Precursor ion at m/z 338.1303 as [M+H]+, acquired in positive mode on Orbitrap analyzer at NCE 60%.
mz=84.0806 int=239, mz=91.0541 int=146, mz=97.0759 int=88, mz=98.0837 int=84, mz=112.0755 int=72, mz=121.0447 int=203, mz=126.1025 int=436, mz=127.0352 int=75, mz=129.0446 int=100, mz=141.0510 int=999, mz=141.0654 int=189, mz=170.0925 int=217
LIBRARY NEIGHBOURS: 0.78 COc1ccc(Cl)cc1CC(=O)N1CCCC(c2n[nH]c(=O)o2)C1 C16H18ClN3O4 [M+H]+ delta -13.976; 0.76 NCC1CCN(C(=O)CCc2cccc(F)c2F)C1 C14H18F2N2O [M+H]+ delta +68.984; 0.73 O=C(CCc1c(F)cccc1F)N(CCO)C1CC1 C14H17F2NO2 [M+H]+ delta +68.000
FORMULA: C16H17F2N3O3
PRECURSOR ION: C16H18F2N3O3+
FRAGMENTS: 141.0510 C8H7F2+, 126.1025 C6H12N3+, 84.0806 C5H10N+
SMILES: O=C(CCc1cccc(F)c1F)N1CCCC(c2n[nH]c(=O)o2)C1
